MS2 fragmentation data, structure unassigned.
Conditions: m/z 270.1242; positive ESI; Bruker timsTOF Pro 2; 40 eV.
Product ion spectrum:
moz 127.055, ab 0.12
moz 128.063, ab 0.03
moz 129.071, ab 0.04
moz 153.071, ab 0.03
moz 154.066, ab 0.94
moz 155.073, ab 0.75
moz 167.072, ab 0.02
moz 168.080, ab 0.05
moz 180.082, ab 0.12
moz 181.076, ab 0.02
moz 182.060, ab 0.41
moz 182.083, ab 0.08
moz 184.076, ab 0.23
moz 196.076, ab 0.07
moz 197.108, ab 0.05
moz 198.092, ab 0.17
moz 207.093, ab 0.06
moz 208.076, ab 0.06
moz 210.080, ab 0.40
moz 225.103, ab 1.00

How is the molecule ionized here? [M+H]+. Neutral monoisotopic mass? 269.1164. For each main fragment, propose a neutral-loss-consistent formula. 225.103 C14H13N2O+, 210.080 C13H10N2O+, 182.060 C12H8NO+, 155.073 C11H9N+, 154.066 C11H8N+. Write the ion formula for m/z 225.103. C14H13N2O+. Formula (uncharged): C15H15N3O2. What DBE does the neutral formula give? 10. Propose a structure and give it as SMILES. CC(NC(=O)c1cncc(-c2ccccc2)c1)C(N)=O. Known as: (2S)-2-[(5-phenylpyridin-3-yl)formamido]propanamide.
